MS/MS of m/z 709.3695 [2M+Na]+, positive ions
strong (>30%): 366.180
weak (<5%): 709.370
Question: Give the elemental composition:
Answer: C19H25N3O3
Question: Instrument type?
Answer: Bruker timsTOF Pro 2
Question: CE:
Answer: 20 eV
Question: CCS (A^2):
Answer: 269.8
